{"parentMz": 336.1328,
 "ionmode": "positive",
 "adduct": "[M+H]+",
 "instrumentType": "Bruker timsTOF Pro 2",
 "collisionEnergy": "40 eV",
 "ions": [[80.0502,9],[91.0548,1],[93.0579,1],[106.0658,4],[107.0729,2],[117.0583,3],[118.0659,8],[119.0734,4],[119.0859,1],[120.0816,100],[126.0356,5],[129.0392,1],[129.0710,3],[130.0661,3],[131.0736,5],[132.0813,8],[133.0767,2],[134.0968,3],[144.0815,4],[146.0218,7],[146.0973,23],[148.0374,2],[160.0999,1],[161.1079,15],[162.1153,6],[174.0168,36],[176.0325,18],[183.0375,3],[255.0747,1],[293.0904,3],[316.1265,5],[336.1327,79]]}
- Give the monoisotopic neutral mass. 335.1245
- Peak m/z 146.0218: C6H3F3N+
- Going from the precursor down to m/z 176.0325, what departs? C10H12N2
- Which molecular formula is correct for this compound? C17H16F3N3O
- DBE: 10
- Groups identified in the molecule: amide; pyridine; piperidine; trifluoromethyl
- Any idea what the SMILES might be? O=C(c1cnccc1C(F)(F)F)N1CCC(c2ccncc2)CC1
- Structure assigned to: 3-[4-(pyridin-4-yl)piperidine-1-carbonyl]-4-(trifluoromethyl)pyridine
